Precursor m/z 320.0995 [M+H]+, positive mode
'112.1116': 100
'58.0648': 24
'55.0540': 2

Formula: C14H17N5S2. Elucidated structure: c1csc(-c2nn3c(CN4CCCCCC4)nnc3s2)c1. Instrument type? Orbitrap ID-X. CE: 60% (normalized).
